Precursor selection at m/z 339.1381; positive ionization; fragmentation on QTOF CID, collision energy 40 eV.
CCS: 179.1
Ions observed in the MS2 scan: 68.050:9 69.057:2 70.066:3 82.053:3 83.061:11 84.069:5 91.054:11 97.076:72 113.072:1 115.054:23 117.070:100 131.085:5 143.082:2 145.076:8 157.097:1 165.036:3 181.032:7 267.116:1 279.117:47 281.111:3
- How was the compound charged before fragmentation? [M+H]+
- What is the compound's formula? C16H22N2O4S
- Structure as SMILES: COCC(=O)N1CCN(S(=O)(=O)c2ccc3c(c2)CCC3)CC1
